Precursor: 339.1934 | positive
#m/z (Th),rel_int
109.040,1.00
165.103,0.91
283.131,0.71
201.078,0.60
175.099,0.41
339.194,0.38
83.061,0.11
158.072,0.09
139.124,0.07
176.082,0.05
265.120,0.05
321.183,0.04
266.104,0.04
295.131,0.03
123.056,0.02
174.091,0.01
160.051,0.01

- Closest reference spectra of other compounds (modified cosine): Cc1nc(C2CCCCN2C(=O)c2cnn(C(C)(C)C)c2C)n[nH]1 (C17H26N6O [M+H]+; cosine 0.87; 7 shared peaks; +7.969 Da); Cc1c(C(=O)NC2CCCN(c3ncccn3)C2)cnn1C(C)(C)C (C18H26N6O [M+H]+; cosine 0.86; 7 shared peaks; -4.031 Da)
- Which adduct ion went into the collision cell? [M+H]+
- Exact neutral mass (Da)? 338.1855
- Neutral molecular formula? C18H22N6O
- Structure, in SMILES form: Cc1c(C(=O)Nc2cccc(-c3nncn3C)c2)cnn1CC(C)C
- Instrument: Bruker timsTOF Pro 2
- CE: 40 eV
- Collision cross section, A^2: 193.9
